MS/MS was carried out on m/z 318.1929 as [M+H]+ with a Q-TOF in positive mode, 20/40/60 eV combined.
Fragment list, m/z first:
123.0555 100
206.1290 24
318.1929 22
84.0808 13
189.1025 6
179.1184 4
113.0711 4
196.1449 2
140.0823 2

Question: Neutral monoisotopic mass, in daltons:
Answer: 317.1852
Question: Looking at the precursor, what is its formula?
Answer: C16H24N5O2+
Question: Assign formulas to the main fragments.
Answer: 206.1290 C11H16N3O+; 189.1025 C11H13N2O+; 179.1184 C10H15N2O+; 123.0555 C6H7N2O+; 113.0711 C5H9N2O+; 84.0808 C5H10N+
Question: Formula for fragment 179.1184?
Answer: C10H15N2O+
Question: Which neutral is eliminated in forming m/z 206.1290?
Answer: C5H8N2O
Question: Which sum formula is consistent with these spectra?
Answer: C16H23N5O2
Question: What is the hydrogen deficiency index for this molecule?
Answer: 8
Question: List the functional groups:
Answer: amide, pyrazole
Question: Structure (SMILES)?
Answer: CCn1cc(OC2CCCC2NC(=O)c2n[nH]c(C)c2C)cn1
